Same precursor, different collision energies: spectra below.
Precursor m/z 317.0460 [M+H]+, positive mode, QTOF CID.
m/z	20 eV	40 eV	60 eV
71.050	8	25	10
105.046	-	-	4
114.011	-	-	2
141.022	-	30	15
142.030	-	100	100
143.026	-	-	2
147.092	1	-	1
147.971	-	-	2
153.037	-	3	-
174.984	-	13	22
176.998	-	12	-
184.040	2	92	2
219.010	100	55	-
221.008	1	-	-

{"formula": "C13H14Cl2N2O3", "smiles": "c1(Cl)cc(NC(C)=O)cc(Cl)c1NC(=O)C1CCCO1"}
